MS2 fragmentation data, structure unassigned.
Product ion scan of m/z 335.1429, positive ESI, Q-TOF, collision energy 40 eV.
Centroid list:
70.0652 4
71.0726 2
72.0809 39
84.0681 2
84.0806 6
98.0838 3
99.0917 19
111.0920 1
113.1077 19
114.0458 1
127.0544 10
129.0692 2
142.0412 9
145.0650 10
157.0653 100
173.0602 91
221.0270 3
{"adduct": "[M+H]+", "formula": "C17H22N2O3S", "smiles": "c12ccccc1c(OC)ccc2S(=O)(=O)N1CCN(CC)CC1"}
